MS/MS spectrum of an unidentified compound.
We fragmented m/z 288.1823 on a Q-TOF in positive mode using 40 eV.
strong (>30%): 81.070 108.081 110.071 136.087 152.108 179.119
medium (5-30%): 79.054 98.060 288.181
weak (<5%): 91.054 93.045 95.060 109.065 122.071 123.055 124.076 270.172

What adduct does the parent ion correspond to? [M+H]+
What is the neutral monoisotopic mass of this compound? 287.1746
Which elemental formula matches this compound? C15H21N5O
Note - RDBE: 8
Q: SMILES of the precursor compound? Cc1ccc(NCCNC(=O)C2(C#N)CCCCC2)nn1
